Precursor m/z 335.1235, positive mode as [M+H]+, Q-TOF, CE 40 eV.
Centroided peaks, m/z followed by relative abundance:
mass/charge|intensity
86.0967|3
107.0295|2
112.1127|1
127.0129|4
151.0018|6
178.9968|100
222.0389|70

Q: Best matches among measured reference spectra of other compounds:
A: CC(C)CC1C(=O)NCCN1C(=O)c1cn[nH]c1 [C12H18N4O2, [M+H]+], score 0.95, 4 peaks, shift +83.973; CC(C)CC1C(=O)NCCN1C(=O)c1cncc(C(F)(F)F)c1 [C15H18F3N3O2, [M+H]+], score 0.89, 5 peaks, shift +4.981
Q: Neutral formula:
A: C17H19FN2O2S
Q: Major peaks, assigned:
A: 222.0389 C11H9FNOS+, 178.9968 C9H4FOS+, 151.0018 C8H4FS+
Q: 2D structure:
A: CCCC1(C)C(=O)NCCN1C(=O)c1cc2cc(F)ccc2s1
